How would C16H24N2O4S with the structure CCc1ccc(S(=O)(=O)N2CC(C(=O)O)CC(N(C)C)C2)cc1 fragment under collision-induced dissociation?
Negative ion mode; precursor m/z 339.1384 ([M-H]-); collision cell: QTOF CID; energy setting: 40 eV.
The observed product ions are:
s (30-100%): 169.0329 [C8H9O2S-] 250.0909 [C13H16NO2S-] | m (5-30%): 184.0434 [C8H10NO2S-] 295.1486 [C15H23N2O2S-] | w (0-5%): 105.0720 [C8H9-] 119.0727 162.1029 239.0861 [C11H15N2O2S-]
CCS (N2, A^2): 186.7
